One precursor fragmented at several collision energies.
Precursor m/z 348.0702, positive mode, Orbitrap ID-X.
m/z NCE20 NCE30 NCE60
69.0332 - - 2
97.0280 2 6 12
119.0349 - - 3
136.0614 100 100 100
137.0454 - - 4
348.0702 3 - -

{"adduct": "[M+H]+", "fragments": "136.0614 C5H6N5+; 97.0280 C5H5O2+", "formula": "C10H14N5O7P", "class": "Purine ribonucleotides", "np_class": "Carbohydrates; Nucleosides", "smiles": "Nc1ncnc2c1ncn2C1OC(COP(=O)(O)O)C(O)C1O", "name": "5'-adenylic acid"}
